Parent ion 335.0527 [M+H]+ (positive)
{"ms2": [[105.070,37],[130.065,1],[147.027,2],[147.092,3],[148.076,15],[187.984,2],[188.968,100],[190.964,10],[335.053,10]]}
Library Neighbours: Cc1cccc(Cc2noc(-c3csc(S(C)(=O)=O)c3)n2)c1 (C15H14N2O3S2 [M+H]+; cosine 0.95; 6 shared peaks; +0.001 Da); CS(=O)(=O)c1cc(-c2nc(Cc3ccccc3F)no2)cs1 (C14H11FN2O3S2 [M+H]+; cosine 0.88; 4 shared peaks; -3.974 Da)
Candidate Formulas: C7H16ClFN6O2S2 (+1.7 ppm), C15H14N2O3S2 (+2.5 ppm), C13H11FN6S2 (-4.9 ppm); 114 CHNOPSFCl formulas within 10 ppm
Formula: C15H14N2O3S2
Fragments: 105.070 C8H9+
Smiles: c1cccc(C)c1Cc1noc(-c2csc(S(C)(=O)=O)c2)n1
Instrument: Bruker timsTOF Pro 2
Collision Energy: 20 eV
Ccs: 177.8
